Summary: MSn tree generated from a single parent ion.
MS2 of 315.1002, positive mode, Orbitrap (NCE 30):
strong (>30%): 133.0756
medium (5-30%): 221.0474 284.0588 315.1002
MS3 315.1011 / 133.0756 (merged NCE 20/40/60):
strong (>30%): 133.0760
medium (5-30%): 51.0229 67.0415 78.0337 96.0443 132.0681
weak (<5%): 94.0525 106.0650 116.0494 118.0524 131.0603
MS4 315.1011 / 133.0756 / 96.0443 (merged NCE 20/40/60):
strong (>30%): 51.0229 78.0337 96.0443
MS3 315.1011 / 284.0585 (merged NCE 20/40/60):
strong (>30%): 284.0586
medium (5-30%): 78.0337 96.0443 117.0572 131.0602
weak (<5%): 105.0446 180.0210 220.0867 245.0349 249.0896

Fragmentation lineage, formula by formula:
C16H16ClN4O+, minus C8H7ClN2O gives C8H9N2+
C16H16ClN4O+, minus CH5N gives C15H11ClN3O+
1. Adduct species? [M+H]+
2. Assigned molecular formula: C16H15ClN4O
3. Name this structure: 6-chloro-N-methyl-N-[1-(pyridin-2-yl)azetidin-3-yl]-1,3-benzoxazol-2-amine
4. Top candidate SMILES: CN(c1nc2ccc(Cl)cc2o1)C1CN(c2ccccn2)C1
